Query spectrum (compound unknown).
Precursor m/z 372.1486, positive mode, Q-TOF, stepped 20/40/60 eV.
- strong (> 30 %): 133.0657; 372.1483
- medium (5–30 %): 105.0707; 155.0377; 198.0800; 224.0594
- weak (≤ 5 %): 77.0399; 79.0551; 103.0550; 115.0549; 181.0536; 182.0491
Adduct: [M+H]+
Neutral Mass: 371.1401
Precursor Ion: C20H23ClN3O2+
Fragments: 224.0594 C10H11ClN3O+; 198.0800 C9H13ClN3+; 155.0377 C7H8ClN2+; 133.0657 C9H9O+; 115.0549 C9H7+; 105.0707 C8H9+; 103.0550 C8H7+; 79.0551 C6H7+
Diagnostic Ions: 77.0399 = phenyl
Formula: C20H22ClN3O2
Rdbe: 11
Groups: amide; aniline nitrogen; benzene ring; pyridine; piperazine; aryl chloride
Smiles: C1CN(C(=O)CC2OCCc3ccccc32)CCN1c1ccc(Cl)cn1
